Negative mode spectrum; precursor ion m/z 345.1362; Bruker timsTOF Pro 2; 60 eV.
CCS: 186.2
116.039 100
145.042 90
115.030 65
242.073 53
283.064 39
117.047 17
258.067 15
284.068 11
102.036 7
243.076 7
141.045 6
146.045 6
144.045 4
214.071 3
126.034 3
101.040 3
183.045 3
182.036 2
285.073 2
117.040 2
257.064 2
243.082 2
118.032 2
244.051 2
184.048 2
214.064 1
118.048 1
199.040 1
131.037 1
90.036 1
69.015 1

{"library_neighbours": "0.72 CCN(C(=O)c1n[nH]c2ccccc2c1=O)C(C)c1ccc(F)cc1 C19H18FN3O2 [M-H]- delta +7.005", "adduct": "[M-H]-", "formula": "C20H18N4O2", "fragments": "283.064 C17H7N4O-; 258.067 C16H8N3O-; 145.042 C8H5N2O-; 144.045 C9H6NO-; 117.047 C7H5N2-; 116.039 C7H4N2-; 115.030 C7H3N2-; 102.036 C7H4N-", "smiles": "CC(C)N(Cc1ccc(C#N)cc1)C(=O)c1n[nH]c2ccccc2c1=O"}
